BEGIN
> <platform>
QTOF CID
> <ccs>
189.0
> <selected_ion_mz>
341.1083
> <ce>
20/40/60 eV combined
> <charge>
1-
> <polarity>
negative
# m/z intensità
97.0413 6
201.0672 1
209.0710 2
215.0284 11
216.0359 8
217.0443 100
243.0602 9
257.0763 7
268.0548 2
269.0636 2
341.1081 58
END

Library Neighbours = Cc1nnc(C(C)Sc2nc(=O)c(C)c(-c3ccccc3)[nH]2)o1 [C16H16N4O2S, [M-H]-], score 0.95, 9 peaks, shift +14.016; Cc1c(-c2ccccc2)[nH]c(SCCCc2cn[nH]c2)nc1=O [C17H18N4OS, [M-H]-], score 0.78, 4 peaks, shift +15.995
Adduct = [M-H]-
Formula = C17H18N4O2S
Fragments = 243.0602 C13H11N2OS-; 217.0443 C11H9N2OS-; 216.0359 C11H8N2OS-; 215.0284 C11H7N2OS-; 97.0413 C4H5N2O-
Rdbe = 11
Smiles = CCc1nnc(C(C)Sc2nc(=O)c(C)c(-c3ccccc3)[nH]2)o1
